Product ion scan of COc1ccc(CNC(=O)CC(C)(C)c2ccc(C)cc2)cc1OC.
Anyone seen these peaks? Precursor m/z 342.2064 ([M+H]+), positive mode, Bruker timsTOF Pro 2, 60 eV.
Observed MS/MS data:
151.076 999 C9H11O2+
107.050 838 C7H7O+
135.045 269 C8H7O2+
105.071 184 C8H9+
91.055 159 C7H7+
90.047 127 C7H6+
106.042 116 C7H6O+
105.034 110 C7H5O+
133.102 102 C10H13+
77.039 97 C6H5+
79.055 89 C6H7+
118.042 60 C8H6O+
80.063 59 C6H8+
89.039 46 C7H5+
78.047 30 C6H6+
93.071 20 C7H9+
Ion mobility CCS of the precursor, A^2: 187.6
